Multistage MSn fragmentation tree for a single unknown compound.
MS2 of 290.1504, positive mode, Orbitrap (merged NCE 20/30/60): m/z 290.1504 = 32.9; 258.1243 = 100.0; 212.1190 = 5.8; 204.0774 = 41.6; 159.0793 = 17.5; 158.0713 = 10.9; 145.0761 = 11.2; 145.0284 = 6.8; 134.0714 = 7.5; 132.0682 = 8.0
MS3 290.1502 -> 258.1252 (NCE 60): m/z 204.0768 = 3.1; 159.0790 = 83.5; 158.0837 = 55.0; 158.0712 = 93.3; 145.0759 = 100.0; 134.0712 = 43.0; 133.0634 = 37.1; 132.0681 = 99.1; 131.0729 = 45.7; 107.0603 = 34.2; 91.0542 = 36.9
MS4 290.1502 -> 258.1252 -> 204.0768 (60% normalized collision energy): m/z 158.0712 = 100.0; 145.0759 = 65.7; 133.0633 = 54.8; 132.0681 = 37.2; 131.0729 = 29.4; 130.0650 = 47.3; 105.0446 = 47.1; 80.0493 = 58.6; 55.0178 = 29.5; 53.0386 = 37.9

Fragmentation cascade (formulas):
C15H20N3O3+ -(CH4O)-> C14H16N3O2+ -(C4H6)-> C10H10N3O2+
Anyone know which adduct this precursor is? [M+H]+
What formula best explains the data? C15H19N3O3
Structure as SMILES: [N+](=O)([O-])c1cc(C)cnc1N1CC2CC3CC2C1C3OC
